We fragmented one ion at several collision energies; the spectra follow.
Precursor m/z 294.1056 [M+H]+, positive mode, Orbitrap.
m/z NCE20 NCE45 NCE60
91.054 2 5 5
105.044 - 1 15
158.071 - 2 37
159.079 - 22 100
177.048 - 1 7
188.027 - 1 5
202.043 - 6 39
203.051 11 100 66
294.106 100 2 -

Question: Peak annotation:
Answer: 203.051 C10H9N3S+; 202.043 C10H8N3S+; 158.071 C9H8N3+
Question: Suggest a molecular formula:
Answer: C17H15N3S
Question: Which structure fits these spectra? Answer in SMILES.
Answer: Cc1cc(SCc2ccccc2)nc(-c2cccnc2)n1
